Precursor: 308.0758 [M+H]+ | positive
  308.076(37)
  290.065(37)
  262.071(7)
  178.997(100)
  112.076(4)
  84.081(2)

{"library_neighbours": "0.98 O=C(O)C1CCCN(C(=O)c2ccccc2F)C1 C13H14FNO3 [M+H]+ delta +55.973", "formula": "C15H14FNO3S", "fragments": "290.065 C15H13FNO2S+; 262.071 C14H13FNOS+; 178.997 C9H4FOS+; 112.076 C6H10NO+", "smiles": "c1c(C(=O)N2CCCC(C(=O)O)C2)sc2ccc(F)cc12", "instrument": "Bruker timsTOF Pro 2", "collision_energy": "20 eV", "ccs": "166.1"}
